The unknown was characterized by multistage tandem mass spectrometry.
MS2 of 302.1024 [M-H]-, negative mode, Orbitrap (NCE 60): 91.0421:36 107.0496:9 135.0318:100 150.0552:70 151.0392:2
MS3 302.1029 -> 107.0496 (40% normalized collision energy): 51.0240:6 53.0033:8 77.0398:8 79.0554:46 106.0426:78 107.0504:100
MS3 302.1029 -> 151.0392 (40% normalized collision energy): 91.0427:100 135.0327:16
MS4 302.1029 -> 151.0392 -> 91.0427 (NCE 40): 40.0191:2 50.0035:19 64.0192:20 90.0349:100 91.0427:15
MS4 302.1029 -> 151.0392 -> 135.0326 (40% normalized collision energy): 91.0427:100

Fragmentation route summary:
C16H16NO5- -(C9H9NO4)-> C7H7O-
C16H16NO5- -(C8H9NO2)-> C8H7O3-
{"formula": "C16H17NO5", "smiles": "COC(=O)c1ccc(NC(=O)C2CC=CCC2C(=O)O)cc1"}
